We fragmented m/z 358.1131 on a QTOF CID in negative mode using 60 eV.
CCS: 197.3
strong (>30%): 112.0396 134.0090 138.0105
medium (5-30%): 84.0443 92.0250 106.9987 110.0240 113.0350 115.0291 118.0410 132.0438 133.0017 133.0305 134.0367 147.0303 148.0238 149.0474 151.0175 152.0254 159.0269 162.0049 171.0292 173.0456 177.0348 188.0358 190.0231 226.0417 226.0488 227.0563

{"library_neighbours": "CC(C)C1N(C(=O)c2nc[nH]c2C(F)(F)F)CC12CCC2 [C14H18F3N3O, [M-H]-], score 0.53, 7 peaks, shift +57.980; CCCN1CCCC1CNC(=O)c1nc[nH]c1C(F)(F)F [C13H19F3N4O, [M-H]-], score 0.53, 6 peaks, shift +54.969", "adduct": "[M-H]-", "candidate_formulas": "C14H16F3N5O3 (-0.4 ppm), C18H19FN3O2P (+1.3 ppm), C11H23ClFN5O3S (+2.7 ppm); 82 CHNOPSFCl formulas within 10 ppm", "formula": "C14H16F3N5O3", "groups": "amide; lactam; imidazole; trifluoromethyl", "smiles": "c1(C(F)(F)F)[nH]cnc1C(=O)N1CC(N2CC(C(=O)NC)CC2=O)C1"}
